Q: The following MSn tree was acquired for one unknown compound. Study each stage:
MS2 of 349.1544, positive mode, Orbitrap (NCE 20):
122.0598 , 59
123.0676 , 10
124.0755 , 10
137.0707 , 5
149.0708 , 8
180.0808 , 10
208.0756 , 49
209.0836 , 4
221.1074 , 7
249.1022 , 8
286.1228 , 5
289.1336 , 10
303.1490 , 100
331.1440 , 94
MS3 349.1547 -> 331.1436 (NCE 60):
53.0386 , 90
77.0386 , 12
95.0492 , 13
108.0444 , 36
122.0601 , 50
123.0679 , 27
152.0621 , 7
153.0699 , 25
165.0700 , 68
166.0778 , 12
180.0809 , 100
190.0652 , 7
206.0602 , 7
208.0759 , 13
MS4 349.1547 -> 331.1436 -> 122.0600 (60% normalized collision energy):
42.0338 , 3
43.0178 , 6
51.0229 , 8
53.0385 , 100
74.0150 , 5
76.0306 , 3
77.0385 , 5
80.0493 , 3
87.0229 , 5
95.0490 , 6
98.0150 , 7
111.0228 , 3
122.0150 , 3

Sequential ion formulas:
C21H21N2O3+ -(H2O)-> C21H19N2O2+ -(C14H11NO)-> C7H8NO+
Adduct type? [M+H]+. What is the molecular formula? C21H20N2O3. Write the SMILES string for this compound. CC(=NNC(=O)C(O)(c1ccccc1)c1ccccc1)c1ccc(C)o1.
